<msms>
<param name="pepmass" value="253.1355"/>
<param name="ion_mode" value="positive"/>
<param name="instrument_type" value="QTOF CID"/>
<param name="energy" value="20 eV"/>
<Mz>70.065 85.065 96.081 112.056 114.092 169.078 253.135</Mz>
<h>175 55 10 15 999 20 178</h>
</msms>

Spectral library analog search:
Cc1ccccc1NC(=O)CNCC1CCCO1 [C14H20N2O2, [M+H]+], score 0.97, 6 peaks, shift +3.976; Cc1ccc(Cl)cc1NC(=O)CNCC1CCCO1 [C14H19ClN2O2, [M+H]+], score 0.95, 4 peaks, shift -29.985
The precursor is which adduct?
[M+H]+
What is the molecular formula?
C13H17FN2O2
Annotation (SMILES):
O=C(CNCC1CCCO1)Nc1ccc(F)cc1
